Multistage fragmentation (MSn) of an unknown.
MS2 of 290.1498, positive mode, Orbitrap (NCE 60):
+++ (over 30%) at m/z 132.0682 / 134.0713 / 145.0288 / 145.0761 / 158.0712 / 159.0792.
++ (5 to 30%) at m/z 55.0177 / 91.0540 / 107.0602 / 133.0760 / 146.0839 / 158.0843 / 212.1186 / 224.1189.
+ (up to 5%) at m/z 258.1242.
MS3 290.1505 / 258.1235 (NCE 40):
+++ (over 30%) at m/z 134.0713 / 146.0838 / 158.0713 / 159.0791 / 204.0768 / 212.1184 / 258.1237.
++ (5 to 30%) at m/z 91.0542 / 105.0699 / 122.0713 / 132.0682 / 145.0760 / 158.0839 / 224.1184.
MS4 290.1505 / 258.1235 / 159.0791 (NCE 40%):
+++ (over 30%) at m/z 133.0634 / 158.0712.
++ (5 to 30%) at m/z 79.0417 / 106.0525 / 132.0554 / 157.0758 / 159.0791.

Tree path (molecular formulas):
C15H20N3O3+, minus CH4O gives C14H16N3O2+, minus C5H7O2 gives C9H9N3+
Question: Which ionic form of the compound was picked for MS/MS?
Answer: [M+H]+
Question: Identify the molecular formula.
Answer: C15H19N3O3
Question: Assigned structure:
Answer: COC1C2CC3CN(c4ncc(C)cc4[N+](=O)[O-])C1C3C2
